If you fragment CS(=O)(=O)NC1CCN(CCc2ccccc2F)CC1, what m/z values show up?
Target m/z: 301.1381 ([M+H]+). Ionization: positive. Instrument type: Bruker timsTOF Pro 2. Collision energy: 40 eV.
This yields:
mz,intensity
77.039,5
84.081,2
103.055,36
123.061,100
138.072,2
150.072,2
152.088,3
206.135,39
